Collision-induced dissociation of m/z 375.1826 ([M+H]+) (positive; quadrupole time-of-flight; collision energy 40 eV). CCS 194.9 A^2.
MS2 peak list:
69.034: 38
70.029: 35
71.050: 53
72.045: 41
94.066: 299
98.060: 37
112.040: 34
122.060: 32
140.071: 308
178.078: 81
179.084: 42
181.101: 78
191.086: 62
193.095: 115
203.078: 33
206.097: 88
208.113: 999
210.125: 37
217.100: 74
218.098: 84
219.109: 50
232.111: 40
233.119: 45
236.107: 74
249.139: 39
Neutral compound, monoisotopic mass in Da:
374.1743
Q: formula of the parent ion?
C22H23N4O2+
Determine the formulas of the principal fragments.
236.107 C16H14NO+, 218.098 C16H12N+, 208.113 C15H14N+, 206.097 C15H12N+, 191.086 C15H11+, 181.101 C14H13+, 178.078 C14H10+, 71.050 C4H7O+
Which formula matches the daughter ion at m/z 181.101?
C14H13+
Proposed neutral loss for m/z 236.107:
C6H9N3O
Elemental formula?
C22H22N4O2
Calc. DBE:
14
Annotated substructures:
amide, benzene ring
Propose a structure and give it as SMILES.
O=C(c1cn(C2CCOC2)nn1)N1CCc2ccc(-c3ccccc3)cc2C1
Known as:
2-[1-(oxolan-3-yl)-1H-1,2,3-triazole-4-carbonyl]-7-phenyl-1,2,3,4-tetrahydroisoquinoline
